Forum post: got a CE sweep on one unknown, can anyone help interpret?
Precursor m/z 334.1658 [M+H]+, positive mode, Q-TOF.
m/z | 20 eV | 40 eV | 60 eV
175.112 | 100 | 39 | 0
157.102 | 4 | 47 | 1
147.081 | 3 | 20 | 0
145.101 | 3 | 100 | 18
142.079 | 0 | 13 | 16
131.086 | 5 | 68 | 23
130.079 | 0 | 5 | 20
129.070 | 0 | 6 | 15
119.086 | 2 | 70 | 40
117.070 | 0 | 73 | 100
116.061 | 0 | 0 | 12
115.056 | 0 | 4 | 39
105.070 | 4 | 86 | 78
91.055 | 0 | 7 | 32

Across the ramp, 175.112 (C12H15O+) is the base peak at the low end and 117.070 (C9H9+) at the high end.
Give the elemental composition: C18H23NO5
Propose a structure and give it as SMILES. Cc1ccc(C2(C(=O)N3CCOC(C(=O)O)C3)CCOCC2)cc1
